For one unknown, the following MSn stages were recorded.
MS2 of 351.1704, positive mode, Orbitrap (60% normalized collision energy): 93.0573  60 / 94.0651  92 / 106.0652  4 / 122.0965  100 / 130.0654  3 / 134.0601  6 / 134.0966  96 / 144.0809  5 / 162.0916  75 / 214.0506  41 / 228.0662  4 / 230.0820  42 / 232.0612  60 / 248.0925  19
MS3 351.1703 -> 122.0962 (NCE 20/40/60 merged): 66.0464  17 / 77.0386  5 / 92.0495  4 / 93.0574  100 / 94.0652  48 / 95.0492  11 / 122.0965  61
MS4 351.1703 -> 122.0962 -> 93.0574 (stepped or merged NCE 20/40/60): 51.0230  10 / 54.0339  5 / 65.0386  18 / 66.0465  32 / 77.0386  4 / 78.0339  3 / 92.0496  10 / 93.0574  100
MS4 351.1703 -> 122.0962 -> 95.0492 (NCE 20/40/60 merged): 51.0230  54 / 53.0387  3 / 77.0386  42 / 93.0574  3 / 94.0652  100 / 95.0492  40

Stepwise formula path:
C21H23N2O3+ -(C13H11NO3)-> C8H12N+ -(C2H5)-> C6H7N+
Which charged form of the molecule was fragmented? [M+H]+
Determine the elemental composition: C21H22N2O3
Classification: Benzenoids > Benzene and substituted derivatives > Anilides
Any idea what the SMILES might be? CCc1cccc2c1c(O)c(C(=O)N(CC)c1ccccc1)c(=O)n2C
Which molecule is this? Paquinimod
